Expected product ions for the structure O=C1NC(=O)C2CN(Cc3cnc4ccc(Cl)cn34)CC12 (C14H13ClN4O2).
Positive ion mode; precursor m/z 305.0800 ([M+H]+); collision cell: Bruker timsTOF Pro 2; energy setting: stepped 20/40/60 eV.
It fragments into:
[
1) 305.080; 1.00 C14H14ClN4O2+
2) 153.022; 0.88 C7H6ClN2+
3) 153.067; 0.58
4) 165.022; 0.24 C8H6ClN2+
5) 111.996; 0.16
6) 96.045; 0.13 C5H6NO+
7) 118.053; 0.07 C7H6N2+
8) 167.037; 0.03 C8H8ClN2+
9) 82.066; 0.03 C5H8N+
10) 124.039; 0.02 C6H6NO2+
11) 76.019; 0.02 C5H2N+
]
